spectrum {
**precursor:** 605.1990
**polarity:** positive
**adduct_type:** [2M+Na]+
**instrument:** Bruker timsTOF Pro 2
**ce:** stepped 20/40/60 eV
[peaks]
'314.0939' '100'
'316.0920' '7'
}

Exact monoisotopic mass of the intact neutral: 291.1041
What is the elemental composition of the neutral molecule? C14H17N3O2S
